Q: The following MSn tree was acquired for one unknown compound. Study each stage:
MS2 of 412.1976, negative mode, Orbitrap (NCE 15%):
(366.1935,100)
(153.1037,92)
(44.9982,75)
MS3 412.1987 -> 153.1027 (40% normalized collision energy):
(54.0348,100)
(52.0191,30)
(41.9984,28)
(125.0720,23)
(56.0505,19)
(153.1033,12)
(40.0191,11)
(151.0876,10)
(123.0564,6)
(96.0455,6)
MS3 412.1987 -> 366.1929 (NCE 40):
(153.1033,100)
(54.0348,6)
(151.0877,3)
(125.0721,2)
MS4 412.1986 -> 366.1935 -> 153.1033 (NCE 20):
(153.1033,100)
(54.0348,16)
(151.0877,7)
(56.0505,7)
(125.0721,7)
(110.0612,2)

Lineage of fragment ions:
C21H26N5O4- -(C13H13N3O3)-> C8H13N2O-
C21H26N5O4- -(CH2O2)-> C20H24N5O2- -(C12H11N3O)-> C8H13N2O-
- Anyone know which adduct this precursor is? [M+HCOO]-
- Molecular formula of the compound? C20H25N5O2
- Propose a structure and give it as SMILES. c1cccc(Cn2cc(CNC(=O)N3CCCC3C(=O)NC3CC3)cn2)c1
